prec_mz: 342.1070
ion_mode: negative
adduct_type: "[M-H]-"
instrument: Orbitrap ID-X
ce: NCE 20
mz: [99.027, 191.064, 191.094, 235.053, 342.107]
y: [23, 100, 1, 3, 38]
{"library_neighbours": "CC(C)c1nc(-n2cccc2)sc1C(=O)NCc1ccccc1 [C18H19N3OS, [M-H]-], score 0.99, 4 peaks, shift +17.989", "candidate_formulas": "C11H22ClN3O7 (-1.0 ppm), C7H18ClF4N7O2 (-1.1 ppm), C11H23FN3O4PS (+3.5 ppm), C18H18FN3OS (-3.5 ppm); 40 CHNOPSFCl formulas within 5 ppm", "formula": "C18H18FN3OS", "smiles": "Cc1ccc(NC(=O)c2sc(-n3cccc3)nc2C(C)C)cc1F", "name": "N-(3-FLUORO-4-METHYLPHENYL)-4-(PROPAN-2-YL)-2-(1H-PYRROL-1-YL)-1,3-THIAZOLE-5-CARBOXAMIDE"}
